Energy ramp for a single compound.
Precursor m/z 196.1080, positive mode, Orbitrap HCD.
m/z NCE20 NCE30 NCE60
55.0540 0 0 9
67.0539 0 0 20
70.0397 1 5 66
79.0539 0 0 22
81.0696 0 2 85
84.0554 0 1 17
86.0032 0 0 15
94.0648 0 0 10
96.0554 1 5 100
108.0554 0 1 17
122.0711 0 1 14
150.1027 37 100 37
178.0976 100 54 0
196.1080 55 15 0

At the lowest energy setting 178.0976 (C9H12N3O+) is the base peak; at the highest, 96.0554 (C4H6N3+) is.
Q: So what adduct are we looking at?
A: [M+H]+
Q: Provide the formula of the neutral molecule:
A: C9H13N3O2
Q: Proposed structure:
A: O=C(O)C1CCC(c2ncn[nH]2)CC1
